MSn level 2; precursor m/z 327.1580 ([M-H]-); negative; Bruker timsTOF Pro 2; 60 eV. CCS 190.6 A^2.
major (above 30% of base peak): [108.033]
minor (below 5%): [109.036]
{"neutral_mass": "328.1648", "formula": "C16H20N6O2", "smiles": "C1CC(NC(=O)Nc2ccc(OC)nc2)CCN1c1ncccn1"}
